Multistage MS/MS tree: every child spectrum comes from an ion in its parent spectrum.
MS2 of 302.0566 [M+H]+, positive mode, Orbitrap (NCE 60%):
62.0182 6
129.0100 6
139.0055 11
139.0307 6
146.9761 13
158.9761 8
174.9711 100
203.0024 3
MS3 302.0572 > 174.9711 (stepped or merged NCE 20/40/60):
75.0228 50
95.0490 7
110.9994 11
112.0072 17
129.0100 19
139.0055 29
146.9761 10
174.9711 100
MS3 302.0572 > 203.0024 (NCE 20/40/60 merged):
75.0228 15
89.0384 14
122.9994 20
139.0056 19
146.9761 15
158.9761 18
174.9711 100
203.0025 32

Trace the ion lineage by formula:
C11H14Cl2N5O+ -(C4H9N5)-> C7H5Cl2O+
C11H14Cl2N5O+ -(C2H5N5)-> C9H9Cl2O+
{"formula": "C11H13Cl2N5O", "smiles": "n1(C)nnnc1NCc1cc(Cl)cc(Cl)c1OCC"}
